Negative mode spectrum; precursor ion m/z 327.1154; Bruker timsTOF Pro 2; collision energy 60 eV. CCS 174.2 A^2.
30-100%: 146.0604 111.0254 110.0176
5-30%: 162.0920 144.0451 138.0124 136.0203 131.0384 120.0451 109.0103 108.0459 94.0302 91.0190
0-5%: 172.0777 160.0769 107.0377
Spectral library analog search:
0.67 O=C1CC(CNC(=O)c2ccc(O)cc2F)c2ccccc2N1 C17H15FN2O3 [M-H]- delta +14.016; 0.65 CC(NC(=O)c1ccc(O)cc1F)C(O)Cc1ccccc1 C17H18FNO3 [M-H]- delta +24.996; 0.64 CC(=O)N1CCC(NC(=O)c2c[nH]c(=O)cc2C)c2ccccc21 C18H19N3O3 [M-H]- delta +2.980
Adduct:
[M-H]-
Formula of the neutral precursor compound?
C18H17FN2O3
What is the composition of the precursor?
C18H16FN2O3-
Structural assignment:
O=C(c1ccc(F)cc1O)N1CC2CC(C1)c1cccc(=O)n1C2
Name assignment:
(1R,9S)-11-(4-fluoro-2-hydroxybenzoyl)-7,11-diazatricyclo[7.3.1.0,2,7]trideca-2,4-dien-6-one
